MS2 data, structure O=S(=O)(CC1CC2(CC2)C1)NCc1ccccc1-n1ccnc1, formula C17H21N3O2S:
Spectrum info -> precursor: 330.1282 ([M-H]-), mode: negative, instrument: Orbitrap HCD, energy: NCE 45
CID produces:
big peaks, 30-100%	63.962 [O2S-]	143.061 [C9H7N2-]
mid-size peaks, 5-30%	50.003 [C3N-]	92.050	159.048 [C7H11O2S-]	174.059 [C7H12NO2S-]
small peaks, 0-5%	64.970 [HO2S-]	116.050
